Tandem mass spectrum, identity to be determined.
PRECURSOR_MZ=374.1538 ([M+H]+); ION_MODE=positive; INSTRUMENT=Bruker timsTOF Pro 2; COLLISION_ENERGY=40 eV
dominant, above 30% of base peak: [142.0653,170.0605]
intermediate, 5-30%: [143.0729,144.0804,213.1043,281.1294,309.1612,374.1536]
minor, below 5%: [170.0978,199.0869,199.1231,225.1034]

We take [M+H]+, so the intact neutral weighs 374.1538 - 1.0073 = 373.1465 Da.
Mass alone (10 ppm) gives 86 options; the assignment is C19H23N3O3S, error +1.4 ppm, RDBE 10.
Top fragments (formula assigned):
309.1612 C19H21N2O2+, loss of H3NOS
281.1294 C17H17N2O2+, loss of C2H7NOS
199.0869 C12H11N2O+, loss of C7H13NO2S
170.0605 C11H8NO+, loss of C8H16N2O2S
144.0804 C10H10N+, loss of C9H14N2O3S
143.0729 C10H9N+, loss of C9H15N2O3S
142.0653 C10H8N+, loss of C9H16N2O3S
Fragments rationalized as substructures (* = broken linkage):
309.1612 *CCC1(CC*)CN(C(=O)c2cc(C)nc3ccccc23)CCO1
170.0605 *C(=O)c1cc(C)nc2ccccc12
144.0804 *c1cc(C)nc2ccccc12
143.0729 *c1cc(C)nc2ccccc12
This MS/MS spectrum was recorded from Cc1cc(C(=O)N2CCOC3(CCS(=N)(=O)CC3)C2)c2ccccc2n1, which has the formula C19H23N3O3S.
This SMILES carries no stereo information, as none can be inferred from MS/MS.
